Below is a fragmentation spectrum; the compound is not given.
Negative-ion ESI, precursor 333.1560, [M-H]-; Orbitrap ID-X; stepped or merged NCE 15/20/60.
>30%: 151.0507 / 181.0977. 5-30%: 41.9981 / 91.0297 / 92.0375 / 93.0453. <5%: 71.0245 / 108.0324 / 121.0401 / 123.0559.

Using [M-H]-, the arithmetic 333.1560 + 1.0073 gives 334.1633 Da for M.
Within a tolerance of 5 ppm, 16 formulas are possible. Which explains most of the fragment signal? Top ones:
C11H23ClN8O2 +0.1 ppm, 100%
C10H23N8O3P +0.6 ppm, 100%
C16H22N4O4 -2.5 ppm, 100%
Tied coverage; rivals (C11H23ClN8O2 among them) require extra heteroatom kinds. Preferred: C16H22N4O4, -2.5 ppm, RDBE 8.
Explaining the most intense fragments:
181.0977 C9H13N2O2-, loss of C7H8N2O2
151.0507 C7H7N2O2-, loss of C9H14N2O2
108.0324 C5H4N2O-, loss of C11H17N2O3
93.0453 C5H5N2-, loss of C11H16N2O4
92.0375 C5H4N2-, loss of C11H17N2O4
91.0297 C5H3N2-, loss of C11H18N2O4
41.9981 CNO-, loss of C15H21N3O3; cyanate
Here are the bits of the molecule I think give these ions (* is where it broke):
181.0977 *C(=O)CNC1(C(N)=O)CCCCC1
151.0507 *Nc1cccc(C(=O)OC)n1
93.0453 *Nc1cccc(*)n1
92.0375 *Nc1cccc(*)n1
This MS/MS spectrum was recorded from COC(=O)c1cccc(NC(=O)CNC2(C(N)=O)CCCCC2)n1, which has the formula C16H22N4O4.
